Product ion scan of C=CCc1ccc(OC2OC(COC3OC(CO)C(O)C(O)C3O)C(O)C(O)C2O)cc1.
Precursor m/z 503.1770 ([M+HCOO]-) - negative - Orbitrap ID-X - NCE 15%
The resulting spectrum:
89.0244;6 [C3H5O3-] | 101.0244;3 [C4H5O3-] | 119.0350;5 [C4H7O4-] | 125.0244;5 [C6H5O3-] | 179.0559;10 [C6H11O6-] | 221.0659;5 [C8H13O7-] | 323.0963;100 | 457.1690;21
